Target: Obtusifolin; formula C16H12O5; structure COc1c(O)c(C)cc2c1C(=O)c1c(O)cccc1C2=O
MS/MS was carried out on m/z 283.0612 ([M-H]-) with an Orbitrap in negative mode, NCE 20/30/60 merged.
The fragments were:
268.0367   1.00 <C15H8O5->,
283.0602   0.89 <C16H11O5->,
240.0417   0.59 <C14H8O4->,
239.0339   0.29 <C14H7O4->,
212.0469   0.03 <C13H8O3->
